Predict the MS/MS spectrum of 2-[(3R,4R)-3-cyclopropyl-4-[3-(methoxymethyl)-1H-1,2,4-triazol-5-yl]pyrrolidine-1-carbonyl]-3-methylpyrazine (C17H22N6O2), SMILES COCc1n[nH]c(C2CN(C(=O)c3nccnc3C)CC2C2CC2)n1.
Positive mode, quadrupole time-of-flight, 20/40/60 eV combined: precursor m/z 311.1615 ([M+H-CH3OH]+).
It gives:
95.0247 30
119.0612 4
134.0722 5
161.0831 38
255.0999 100
311.1625 8
Ion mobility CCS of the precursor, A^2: 187.9
